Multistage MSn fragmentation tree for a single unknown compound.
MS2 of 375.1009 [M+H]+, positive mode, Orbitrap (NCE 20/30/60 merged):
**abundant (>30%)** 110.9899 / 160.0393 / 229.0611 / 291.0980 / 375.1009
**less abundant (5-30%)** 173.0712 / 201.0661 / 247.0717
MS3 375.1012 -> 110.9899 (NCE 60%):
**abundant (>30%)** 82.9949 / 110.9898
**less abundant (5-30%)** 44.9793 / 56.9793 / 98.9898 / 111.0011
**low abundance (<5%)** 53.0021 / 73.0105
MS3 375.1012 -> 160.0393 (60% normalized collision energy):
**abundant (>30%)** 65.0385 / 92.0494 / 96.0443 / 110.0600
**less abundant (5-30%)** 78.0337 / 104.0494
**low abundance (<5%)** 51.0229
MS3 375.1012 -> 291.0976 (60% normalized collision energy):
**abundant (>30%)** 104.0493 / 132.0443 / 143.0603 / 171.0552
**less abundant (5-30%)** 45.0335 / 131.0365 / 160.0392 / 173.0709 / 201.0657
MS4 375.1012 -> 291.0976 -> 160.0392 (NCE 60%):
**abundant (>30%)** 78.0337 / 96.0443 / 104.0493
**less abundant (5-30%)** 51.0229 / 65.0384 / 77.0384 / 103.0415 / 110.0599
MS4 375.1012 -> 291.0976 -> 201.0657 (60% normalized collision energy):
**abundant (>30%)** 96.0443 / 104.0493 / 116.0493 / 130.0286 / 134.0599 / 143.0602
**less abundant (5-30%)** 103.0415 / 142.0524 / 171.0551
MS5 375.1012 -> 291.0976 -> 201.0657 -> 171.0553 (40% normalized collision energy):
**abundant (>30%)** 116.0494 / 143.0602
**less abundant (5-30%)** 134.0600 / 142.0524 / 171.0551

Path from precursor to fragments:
C18H19N2O5S+ -(C13H16N2O4)-> C5H3OS+
C18H19N2O5S+ -(C9H13NO3S)-> C9H6NO2+
C18H19N2O5S+ -(C4H4S)-> C14H15N2O5+ -(C5H9NO3)-> C9H6NO2+
C18H19N2O5S+ -(C4H4S)-> C14H15N2O5+ -(C3H6O3)-> C11H9N2O2+ -(CH2O)-> C10H7N2O+
Q: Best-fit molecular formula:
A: C18H18N2O5S
Q: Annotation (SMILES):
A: O=C(C1=C(O)C(=O)N(CCOCCO)C1c1ccccn1)c1cccs1
Q: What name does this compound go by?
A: 4-hydroxy-1-[2-(2-hydroxyethoxy)ethyl]-2-pyridin-2-yl-3-(thiophene-2-carbonyl)-2H-pyrrol-5-one
